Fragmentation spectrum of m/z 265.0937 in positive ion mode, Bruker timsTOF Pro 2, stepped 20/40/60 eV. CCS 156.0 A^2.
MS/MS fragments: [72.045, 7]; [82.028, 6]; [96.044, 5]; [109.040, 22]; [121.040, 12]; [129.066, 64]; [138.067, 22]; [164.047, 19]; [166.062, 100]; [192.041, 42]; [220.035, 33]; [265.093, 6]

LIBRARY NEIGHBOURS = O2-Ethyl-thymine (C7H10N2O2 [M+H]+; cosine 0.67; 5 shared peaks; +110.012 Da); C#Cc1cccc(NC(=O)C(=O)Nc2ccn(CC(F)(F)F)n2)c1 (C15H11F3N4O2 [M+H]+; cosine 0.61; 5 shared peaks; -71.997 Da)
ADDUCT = [M+H]+
NEUTRAL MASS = 264.0859
FORMULA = C11H12N4O4
PRECURSOR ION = C11H13N4O4+
NEUTRAL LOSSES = C2H7N (dimethylamine or ethylamine) to 220.035
GROUPS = amide; furan
SMILES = CCNC(=O)C(=O)NCc1nc(-c2ccco2)no1
NAME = N-ethyl-N'-{[3-(furan-2-yl)-1,2,4-oxadiazol-5-yl]methyl}ethanediamide
